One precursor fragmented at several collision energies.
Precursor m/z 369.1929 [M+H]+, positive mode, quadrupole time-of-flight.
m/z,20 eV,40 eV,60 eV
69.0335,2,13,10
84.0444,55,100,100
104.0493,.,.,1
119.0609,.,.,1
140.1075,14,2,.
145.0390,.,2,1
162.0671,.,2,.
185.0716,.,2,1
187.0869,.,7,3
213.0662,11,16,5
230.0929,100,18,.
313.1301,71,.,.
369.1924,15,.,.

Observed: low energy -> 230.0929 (C12H12N3O2+) base peak; high energy -> 84.0444 (C4H6NO+) base peak.
Q: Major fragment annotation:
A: 313.1301 C16H17N4O3+, 230.0929 C12H12N3O2+, 213.0662 C12H9N2O2+, 140.1075 C8H14NO+, 84.0444 C4H6NO+, 69.0335 C4H5O+
Q: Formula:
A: C20H24N4O3
Q: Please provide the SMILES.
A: CC(C)(C)N1CC(NC(=O)c2cccc(-c3noc(C4CC4)n3)c2)CC1=O
